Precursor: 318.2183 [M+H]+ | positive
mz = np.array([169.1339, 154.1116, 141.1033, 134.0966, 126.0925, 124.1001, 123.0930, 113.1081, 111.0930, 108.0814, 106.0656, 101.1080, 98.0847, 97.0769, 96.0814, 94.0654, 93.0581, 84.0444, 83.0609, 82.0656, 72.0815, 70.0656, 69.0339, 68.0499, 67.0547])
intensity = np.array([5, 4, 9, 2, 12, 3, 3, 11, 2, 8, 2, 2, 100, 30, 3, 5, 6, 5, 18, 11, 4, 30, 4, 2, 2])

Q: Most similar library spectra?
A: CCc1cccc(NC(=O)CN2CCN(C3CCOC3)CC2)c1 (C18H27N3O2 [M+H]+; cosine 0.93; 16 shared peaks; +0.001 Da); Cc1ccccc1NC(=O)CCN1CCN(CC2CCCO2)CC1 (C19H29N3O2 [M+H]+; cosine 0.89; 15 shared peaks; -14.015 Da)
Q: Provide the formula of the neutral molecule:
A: C18H27N3O2
Q: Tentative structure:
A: Cc1ccc(C)c(NC(=O)CN2CCN(C3CCOC3)CC2)c1
Q: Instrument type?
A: Bruker timsTOF Pro 2
Q: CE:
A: 60 eV
Q: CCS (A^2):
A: 180.1
